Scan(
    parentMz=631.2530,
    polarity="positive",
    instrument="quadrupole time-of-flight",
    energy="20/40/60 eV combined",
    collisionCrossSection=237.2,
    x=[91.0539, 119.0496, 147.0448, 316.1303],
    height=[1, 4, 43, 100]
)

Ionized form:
[2M+H]+
Give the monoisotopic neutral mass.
315.1219
Based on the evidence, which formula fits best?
C16H17N3O4
Which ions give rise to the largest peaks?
316.1303 C16H18N3O4+, 147.0448 C9H7O2+, 119.0496 C8H7O+
Q: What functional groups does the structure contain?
amide; benzene ring; pyrazole
Suggested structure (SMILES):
O=C(NC1COCC1Oc1cn[nH]c1)c1ccc2c(c1)COC2
